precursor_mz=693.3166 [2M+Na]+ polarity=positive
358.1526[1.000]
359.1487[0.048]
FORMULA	C20H21N3O2
INSTRUMENT	Bruker timsTOF Pro 2
COLLISION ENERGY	20 eV
CCS	254.9
